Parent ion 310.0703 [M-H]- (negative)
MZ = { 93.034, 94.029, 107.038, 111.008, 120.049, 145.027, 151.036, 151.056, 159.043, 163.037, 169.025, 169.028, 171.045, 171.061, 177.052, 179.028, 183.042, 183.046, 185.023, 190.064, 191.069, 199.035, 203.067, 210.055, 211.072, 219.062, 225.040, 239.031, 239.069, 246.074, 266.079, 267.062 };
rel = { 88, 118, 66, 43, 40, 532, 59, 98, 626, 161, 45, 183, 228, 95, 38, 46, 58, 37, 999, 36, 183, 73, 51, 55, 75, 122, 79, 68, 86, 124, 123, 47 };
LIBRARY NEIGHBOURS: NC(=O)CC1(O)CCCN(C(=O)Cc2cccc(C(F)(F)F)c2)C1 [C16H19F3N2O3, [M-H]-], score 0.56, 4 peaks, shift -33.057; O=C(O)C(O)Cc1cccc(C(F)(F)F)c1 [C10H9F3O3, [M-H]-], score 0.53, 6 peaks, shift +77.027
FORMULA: C15H12F3NO3
NEUTRAL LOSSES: CO2 (carbon dioxide) to 266.079
RDBE: 9
GROUPS: carboxylic acid, amide, benzene ring, trifluoromethyl, alkyne
SMILES: O=C(O)C1CC1C(=O)NCC#Cc1ccc(C(F)(F)F)cc1
INSTRUMENT: Bruker timsTOF Pro 2
COLLISION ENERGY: 40 eV
CCS: 168.8
